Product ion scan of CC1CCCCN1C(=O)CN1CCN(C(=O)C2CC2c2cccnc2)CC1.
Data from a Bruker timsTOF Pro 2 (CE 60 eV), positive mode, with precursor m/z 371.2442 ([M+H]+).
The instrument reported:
mz = { 189.1029,146.0609,128.0502,122.0607,119.0499,118.0661,117.0583,99.0927,92.0505,91.0554,70.0668 };
i = { 2.9,100.0,7.1,2.9,2.9,89.9,29.6,22.9,2.5,31.0,2.3 };
assignment = ["C11H13N2O+","C9H8NO+","C9H6N+","C7H8NO+","C8H7O+","C8H8N+","C8H7N+","C5H11N2+","C6H6N+","C7H7+","C4H8N+"]
CCS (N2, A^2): 203.0
